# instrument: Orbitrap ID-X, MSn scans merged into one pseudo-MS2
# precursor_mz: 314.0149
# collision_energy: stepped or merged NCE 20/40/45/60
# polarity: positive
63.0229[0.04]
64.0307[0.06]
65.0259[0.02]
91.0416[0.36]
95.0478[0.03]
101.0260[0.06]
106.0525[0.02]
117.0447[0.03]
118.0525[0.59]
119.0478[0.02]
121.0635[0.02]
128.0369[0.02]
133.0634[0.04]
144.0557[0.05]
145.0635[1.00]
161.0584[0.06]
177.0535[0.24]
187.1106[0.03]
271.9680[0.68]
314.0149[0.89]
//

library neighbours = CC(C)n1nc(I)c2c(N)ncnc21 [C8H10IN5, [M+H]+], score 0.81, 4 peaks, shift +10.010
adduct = [M+H]+
formula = C11H12IN3
precursor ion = C11H13IN3+
smiles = CC(C)Nc1ncnc2ccc(I)cc12
